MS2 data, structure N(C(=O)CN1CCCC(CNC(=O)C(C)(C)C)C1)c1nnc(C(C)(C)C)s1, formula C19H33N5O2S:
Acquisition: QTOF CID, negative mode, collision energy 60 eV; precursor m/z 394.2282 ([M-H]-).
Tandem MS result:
# m/z,Relative intensity [%],annotation
68.0014,2,C2N2O-
72.9865,2,
100.0776,2,C5H10NO-
156.0597,8,C6H10N3S-
164.0823,4,
166.0988,11,C8H12N3O-
197.1656,2,C11H21N2O-
209.1656,24,C12H21N2O-
279.1823,100,
